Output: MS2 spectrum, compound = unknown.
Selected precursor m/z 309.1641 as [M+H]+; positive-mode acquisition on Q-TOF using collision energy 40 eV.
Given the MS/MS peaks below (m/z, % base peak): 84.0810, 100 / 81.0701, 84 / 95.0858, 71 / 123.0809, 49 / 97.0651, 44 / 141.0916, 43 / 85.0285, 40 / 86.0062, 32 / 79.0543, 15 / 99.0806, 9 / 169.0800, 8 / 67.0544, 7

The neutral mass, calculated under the [M+H]+ assumption, is 309.1641 - 1.0073 = 308.1568 Da.
Candidates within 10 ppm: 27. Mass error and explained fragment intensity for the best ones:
C13H25FN2O3S -0.5 ppm, 100%
C16H24N2O2S +3.2 ppm, 100%
C13H22F2N2O4 +6.7 ppm, 92%
C13H28N2O2S2 -7.8 ppm, 86%
C13H20N6O3 -9.3 ppm, 92%
Parsimony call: C16H24N2O2S (+3.2 ppm, RDBE 6) beats C13H25FN2O3S, which covers the fragments equally but needs more heteroatom kinds.
Reading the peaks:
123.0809 C8H11O+, loss of C8H14N2OS
97.0651 C6H9O+, loss of C10H16N2OS
95.0858 C7H11+, loss of C9H14N2O2S
84.0810 C5H10N+, loss of C11H15NO2S; tetrahydropyridinium (piperidine type)
81.0701 C6H9+, loss of C10H16N2O2S
Structural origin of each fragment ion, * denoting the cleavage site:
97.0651 *CC1CCCCO1
84.0810 *C1CCCCN1*
Best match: 3-(oxan-2-yl)-1-[2-(1,3-thiazol-2-yl)piperidin-1-yl]propan-1-one (C16H24N2O2S), SMILES O=C(CCC1CCCCO1)N1CCCCC1c1nccs1
